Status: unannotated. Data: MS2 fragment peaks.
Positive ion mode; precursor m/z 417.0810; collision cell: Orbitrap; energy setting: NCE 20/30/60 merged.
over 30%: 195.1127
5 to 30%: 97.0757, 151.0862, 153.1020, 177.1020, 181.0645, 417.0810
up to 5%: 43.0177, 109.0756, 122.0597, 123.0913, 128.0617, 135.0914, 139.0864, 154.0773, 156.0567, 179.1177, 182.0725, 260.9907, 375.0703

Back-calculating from [M+H]+, 417.0810 - 1.0073 yields a neutral mass of 416.0737 Da.
The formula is C20H21BrN2O3 (+0.4 ppm, RDBE 11).
My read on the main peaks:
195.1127 C10H15N2O2+, loss of C10H7BrO
181.0645 C13H9O+, loss of C7H13BrN2O2
177.1020 C10H13N2O+, loss of C10H9BrO2
151.0862 C8H11N2O+, loss of C12H11BrO2
97.0757 C5H9N2+, loss of C15H13BrO3
These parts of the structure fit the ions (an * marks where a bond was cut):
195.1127 *CC(O)Cn1nc(C)c(C(C)=O)c1C
177.1020 *CC(*)Cn1nc(C)c(C(C)=O)c1C
151.0862 *Cn1nc(C)c(C(C)=O)c1C
97.0757 *c1c(C)nn(*)c1C
The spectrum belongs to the C20H21BrN2O3 compound CC(=O)c1c(C)nn(CC(O)COc2ccc3cc(Br)ccc3c2)c1C.
The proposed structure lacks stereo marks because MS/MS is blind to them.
